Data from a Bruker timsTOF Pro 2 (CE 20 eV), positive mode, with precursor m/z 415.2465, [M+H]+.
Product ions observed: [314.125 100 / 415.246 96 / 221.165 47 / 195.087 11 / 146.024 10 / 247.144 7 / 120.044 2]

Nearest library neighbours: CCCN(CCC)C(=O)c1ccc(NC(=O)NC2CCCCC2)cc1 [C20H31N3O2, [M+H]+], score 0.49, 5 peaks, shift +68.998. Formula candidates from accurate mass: C21H30N6O3 (+3.1 ppm), C17H35FN2O8 (+3.6 ppm), C18H31F5N4O (-6.2 ppm), C22H39O3PS (+8.4 ppm); 75 CHNOPSFCl formulas within 10 ppm. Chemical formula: C21H30N6O3. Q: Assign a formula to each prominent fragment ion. 314.125 C15H16N5O3+, 247.144 C14H19N2O2+, 221.165 C13H21N2O+, 195.087 C8H11N4O2+, 146.024 C8H4NO2+. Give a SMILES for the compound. CCCN(CCC)C(=O)c1ccc(NC(=O)N2CCC(c3nc(=O)[nH][nH]3)CC2)cc1.
